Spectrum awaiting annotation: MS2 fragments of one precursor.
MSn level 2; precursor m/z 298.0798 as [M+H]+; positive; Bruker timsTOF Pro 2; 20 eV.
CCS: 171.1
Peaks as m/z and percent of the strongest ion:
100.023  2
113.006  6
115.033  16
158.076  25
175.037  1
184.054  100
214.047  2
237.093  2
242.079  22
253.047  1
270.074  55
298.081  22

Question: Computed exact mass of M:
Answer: 297.0718
Question: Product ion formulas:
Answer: 184.054 C7H10N3OS+, 158.076 C6H12N3S+, 115.033 C4H7N2S+
Question: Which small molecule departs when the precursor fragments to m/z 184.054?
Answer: C4H6N2S
Question: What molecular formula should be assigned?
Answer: C11H15N5OS2
Question: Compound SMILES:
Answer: CCc1nnsc1C(=O)Nc1nnc(CC(C)C)s1
